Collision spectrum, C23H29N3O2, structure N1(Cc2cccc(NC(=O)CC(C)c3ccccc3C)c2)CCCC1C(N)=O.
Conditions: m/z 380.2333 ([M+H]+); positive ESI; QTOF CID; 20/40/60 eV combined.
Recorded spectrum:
| m/z | Abundance |
| :-: | :-: |
| 91.0545 | 23.7 |
| 105.0702 | 25.5 |
| 106.0659 | 21.2 |
| 117.0702 | 11.2 |
| 119.0860 | 15.3 |
| 120.0817 | 19.9 |
| 131.0861 | 41.5 |
| 148.0763 | 21.0 |
| 166.0777 | 9.3 |
| 174.0923 | 9.0 |
| 224.1078 | 15.2 |
| 224.1442 | 8.3 |
| 266.1541 | 13.4 |
| 335.2125 | 100.0 |
| 380.2342 | 88.9 |
